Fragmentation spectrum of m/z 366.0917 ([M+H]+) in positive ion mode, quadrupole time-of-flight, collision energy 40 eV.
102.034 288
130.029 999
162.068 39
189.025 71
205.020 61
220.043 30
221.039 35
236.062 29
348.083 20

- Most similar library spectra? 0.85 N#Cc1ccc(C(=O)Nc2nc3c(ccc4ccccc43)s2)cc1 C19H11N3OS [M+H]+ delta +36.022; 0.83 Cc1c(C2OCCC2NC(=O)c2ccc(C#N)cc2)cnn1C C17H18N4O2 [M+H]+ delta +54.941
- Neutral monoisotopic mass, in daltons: 365.0834
- MolecularFormula: C19H15N3O3S
- Fragment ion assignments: 205.020 C10H7NO2S+, 189.025 C10H7NOS+, 130.029 C8H4NO+, 102.034 C7H4N+
- Neutral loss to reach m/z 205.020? C9H9N2O
- Propose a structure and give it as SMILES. COc1ccc(-c2csc(NC(=O)c3ccc(C#N)cc3)n2)cc1OC
